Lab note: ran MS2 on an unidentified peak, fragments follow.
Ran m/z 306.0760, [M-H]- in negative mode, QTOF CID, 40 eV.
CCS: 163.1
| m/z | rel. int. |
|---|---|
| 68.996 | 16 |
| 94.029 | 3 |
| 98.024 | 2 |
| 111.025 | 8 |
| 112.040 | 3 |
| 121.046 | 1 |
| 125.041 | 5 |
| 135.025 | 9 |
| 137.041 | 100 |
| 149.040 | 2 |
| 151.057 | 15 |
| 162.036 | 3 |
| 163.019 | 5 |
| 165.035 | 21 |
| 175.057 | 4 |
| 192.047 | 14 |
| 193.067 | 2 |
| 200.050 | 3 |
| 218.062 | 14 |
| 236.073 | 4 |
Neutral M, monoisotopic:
307.0832
State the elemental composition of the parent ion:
C13H12F4NO3-
List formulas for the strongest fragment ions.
218.062 C12H9FNO2-; 165.035 C9H6FO2-; 151.057 C9H8FO-; 137.041 C8H6FO-; 68.996 CF3-
Determine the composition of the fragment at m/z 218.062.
C12H9FNO2-
Determine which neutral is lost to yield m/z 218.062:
CH3F3O
Elemental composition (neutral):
C13H13F4NO3
Sum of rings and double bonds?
6
Which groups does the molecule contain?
amide, alcohol, benzene ring, trifluoromethyl, aryl fluoride
Structure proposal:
CC(O)(CNC(=O)C1Cc2cc(F)ccc2O1)C(F)(F)F
